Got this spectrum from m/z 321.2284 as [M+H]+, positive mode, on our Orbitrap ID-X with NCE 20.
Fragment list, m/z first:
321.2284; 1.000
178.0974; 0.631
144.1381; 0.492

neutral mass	320.2212
precursor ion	C17H29N4O2+
formula	C17H28N4O2
groups	urea; piperidine; pyrimidine
smiles	CCOCC1CCCN(C(=O)Nc2cnc(C(C)(C)C)nc2)C1
